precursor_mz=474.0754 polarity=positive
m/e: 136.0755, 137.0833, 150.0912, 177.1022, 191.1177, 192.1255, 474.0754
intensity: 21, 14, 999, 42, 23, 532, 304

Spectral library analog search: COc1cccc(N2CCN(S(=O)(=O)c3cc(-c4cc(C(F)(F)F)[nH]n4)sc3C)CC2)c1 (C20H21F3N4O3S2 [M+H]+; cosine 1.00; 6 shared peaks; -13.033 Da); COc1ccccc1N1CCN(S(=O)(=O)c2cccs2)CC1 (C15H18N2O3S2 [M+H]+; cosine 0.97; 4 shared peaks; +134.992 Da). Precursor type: [M+H]+. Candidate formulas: C15H18ClF6NO7 (+1.1 ppm), C19H18F2NO9P (-1.3 ppm), C19H18F3N3O4S2 (-2.0 ppm), C20H14F2N5O5P (-4.1 ppm); 196 CHNOPSFCl formulas within 5 ppm. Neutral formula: C19H18F3N3O4S2. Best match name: 1-(3-METHOXYPHENYL)-4-({4-[5-(TRIFLUOROMETHYL)-1,2-OXAZOL-3-YL]THIOPHEN-2-YL}SULFONYL)PIPERAZINE. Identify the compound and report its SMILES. N1(S(=O)(=O)c2cc(-c3cc(C(F)(F)F)on3)cs2)CCN(c2cccc(OC)c2)CC1. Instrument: Orbitrap ID-X. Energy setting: merged NCE 20/30/60.
